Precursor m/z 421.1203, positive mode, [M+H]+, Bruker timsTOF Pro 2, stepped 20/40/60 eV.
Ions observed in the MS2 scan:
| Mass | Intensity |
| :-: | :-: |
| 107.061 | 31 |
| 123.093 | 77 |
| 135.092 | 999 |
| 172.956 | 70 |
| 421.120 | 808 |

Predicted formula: C20H22Cl2N4O2
Predicted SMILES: O=C(NCc1cnc2n1CCCC2)C1CCCN1C(=O)c1ccc(Cl)c(Cl)c1
Assigned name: 1-(3,4-dichlorobenzoyl)-N-({5H,6H,7H,8H-imidazo[1,2-a]pyridin-3-yl}methyl)pyrrolidine-2-carboxamide
